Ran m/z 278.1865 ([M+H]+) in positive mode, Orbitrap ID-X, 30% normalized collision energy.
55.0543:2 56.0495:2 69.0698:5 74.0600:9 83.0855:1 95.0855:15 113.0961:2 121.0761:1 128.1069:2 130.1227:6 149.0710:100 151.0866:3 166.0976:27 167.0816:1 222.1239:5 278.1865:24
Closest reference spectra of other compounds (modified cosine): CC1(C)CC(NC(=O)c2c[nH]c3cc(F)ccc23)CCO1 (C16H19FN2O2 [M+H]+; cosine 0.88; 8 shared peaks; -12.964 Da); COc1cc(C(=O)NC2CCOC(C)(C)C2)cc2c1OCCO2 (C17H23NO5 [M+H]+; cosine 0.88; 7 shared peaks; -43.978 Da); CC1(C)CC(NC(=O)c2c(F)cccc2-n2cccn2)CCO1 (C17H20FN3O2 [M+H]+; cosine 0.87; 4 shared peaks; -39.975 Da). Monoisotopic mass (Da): 277.1790. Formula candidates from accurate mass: C15H23N3O2 (+0.7 ppm), C8H23N9S (-1.8 ppm), C10H24ClN7 (+3.8 ppm); 4 CHNOPSFCl formulas within 5 ppm. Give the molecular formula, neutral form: C15H23N3O2. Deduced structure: CC(C)c1ncncc1C(=O)NC1CCOC(C)(C)C1.
